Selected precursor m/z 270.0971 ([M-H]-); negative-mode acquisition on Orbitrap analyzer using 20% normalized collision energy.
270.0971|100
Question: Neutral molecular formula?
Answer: C11H12F3N5
